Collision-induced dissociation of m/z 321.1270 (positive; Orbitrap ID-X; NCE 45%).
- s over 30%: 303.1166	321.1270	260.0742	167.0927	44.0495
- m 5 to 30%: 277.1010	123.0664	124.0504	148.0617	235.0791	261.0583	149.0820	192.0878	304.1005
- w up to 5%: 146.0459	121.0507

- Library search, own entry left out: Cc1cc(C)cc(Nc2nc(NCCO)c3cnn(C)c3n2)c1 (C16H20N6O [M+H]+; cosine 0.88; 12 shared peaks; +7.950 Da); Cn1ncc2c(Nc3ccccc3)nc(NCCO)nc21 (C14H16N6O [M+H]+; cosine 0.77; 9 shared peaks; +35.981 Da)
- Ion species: [M+H]+
- Calc. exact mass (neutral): 320.1197
- Candidate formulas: C14H14F2N6O (0.0 ppm), C13H21FN2O4S (-2.8 ppm), C13H18F6O2 (-4.3 ppm); 30 CHNOPSFCl formulas within 5 ppm
- Which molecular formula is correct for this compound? C14H14F2N6O
- Assign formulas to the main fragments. 303.1166 C14H13F2N6+; 260.0742 C12H8F2N5+; 44.0495 C2H6N+
- Assigned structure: Fc1cc(Nc2nc(NCCO)c3cnn(C)c3n2)ccc1F
